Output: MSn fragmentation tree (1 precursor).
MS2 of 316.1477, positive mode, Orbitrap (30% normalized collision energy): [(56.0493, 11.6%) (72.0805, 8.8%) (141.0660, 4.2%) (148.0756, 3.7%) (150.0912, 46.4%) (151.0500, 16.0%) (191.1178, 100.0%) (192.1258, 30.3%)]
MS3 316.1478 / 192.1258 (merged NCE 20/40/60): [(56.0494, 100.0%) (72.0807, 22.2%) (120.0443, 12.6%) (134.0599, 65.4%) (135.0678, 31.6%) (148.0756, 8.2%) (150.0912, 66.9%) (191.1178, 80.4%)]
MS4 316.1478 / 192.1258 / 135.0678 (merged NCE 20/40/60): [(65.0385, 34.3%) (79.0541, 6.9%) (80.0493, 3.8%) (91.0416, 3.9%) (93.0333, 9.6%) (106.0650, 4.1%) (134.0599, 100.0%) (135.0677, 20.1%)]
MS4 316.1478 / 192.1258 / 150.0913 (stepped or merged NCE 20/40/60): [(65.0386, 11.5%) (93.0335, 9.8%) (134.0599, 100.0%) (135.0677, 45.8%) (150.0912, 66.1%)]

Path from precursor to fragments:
C17H22N3OS+, minus C6H6NS gives C11H16N2O+, minus C3H7N gives C8H9NO+
C17H22N3OS+, minus C6H6NS gives C11H16N2O+, minus C2H4N gives C9H12NO+
1. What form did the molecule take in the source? [M+H]+
2. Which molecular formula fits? C17H21N3OS
3. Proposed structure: COc1ccccc1N1CCN(N=C(C)c2cccs2)CC1
4. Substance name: 4-(2-methoxyphenyl)-N-[1-(2-thienyl)ethylidene]-1-piperazinamine
